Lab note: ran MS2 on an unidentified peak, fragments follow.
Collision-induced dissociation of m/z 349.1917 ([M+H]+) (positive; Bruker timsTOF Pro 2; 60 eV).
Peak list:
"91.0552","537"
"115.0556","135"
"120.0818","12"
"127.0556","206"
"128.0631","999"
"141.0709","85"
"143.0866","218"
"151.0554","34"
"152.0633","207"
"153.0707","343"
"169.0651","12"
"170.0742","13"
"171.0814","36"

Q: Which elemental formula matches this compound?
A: C22H24N2O2
Q: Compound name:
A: 3-(N-benzyl-1-{2',3'-dihydrospiro[cyclopropane-1,1'-inden]-3-yl}formamido)propanamide
Q: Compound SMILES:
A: c1cccc(CN(CCC(N)=O)C(=O)C2CC23CCc2ccccc23)c1
